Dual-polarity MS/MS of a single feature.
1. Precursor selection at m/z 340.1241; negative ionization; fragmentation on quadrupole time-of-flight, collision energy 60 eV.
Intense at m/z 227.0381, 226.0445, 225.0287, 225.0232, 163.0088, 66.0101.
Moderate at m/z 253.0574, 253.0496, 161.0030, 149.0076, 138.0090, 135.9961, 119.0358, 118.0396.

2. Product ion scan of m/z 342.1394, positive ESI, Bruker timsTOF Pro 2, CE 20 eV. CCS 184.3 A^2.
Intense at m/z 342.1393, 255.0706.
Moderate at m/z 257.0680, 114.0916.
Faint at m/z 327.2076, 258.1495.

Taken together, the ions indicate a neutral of 341.1314 from 340.1241 as [M-H]-, 341.1321 from 342.1394 as [M+H]+.
{"formula": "C17H19N5OS", "fragments": "from the [M+H]+ precursor, 255.0706 C13H11N4S+, 114.0916 C6H12NO+", "smiles": "c1ccccc1-c1nsc2c(NCCN3CCOCC3)ncnc12"}
